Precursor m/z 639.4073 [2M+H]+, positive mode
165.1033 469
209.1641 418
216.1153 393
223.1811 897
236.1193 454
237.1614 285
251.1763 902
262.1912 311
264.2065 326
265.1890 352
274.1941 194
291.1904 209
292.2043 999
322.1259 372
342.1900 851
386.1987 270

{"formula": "C16H25N5O2", "fragments": "251.1763 C14H23N2O2+; 237.1614 C13H21N2O2+; 223.1811 C13H23N2O+; 209.1641 C12H21N2O+; 165.1033 C9H13N2O+", "rdbe": "7", "smiles": "C1(C(=O)N2CCCC(C)C2)CCN(C(=O)Cn2ccnn2)CC1", "instrument": "Bruker timsTOF Pro 2", "collision_energy": "60 eV", "ccs": "248.1"}
